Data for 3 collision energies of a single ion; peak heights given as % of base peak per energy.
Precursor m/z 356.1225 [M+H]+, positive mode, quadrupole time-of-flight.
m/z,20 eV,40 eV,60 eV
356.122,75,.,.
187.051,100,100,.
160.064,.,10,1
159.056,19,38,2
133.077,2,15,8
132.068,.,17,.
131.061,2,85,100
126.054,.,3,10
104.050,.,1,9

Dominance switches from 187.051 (C10H7N2O2+) to 131.061 (C8H7N2+) across the collision energy range.
Top-ranked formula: C16H16F3N3O3
Please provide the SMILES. O=C(Cn1c(=O)cnc2ccccc21)N(CC(F)(F)F)C1CCOC1
